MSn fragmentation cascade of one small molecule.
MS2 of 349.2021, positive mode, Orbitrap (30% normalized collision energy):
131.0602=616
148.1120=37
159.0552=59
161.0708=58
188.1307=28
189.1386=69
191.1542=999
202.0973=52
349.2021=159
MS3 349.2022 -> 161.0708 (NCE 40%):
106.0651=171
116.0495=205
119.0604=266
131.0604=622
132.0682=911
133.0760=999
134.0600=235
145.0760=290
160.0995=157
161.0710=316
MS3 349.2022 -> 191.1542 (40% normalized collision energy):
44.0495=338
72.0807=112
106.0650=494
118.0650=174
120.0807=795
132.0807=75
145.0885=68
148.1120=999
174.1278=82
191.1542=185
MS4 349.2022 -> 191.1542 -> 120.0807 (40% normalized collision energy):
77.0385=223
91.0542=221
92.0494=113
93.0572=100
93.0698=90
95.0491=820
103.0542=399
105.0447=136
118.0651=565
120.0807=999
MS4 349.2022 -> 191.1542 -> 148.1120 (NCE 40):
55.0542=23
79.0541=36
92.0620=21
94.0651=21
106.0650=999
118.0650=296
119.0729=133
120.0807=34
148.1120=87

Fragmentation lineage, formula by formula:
C21H25N4O+ -(C12H16N2)-> C9H9N2O+
C21H25N4O+ -(C9H6N2O)-> C12H19N2+ -(C4H9N)-> C8H10N+
C21H25N4O+ -(C9H6N2O)-> C12H19N2+ -(C2H5N)-> C10H14N+
Ion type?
[M+H]+
Proposed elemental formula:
C21H24N4O
Which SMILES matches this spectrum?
CCC1CN(c2ccccc2)CCN1C(=O)Cc1c[nH]c2ncccc12
